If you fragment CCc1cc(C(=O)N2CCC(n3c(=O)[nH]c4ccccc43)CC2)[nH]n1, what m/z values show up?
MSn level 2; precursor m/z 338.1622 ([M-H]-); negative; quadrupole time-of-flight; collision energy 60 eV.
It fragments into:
131.0612, 4% "C8H7N2-"
132.0327, 28%
133.0405, 100% "C7H5N2O-"
143.0607, 2% "C9H7N2-"
216.1145, 7% "C12H14N3O-"
CCS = 186.9
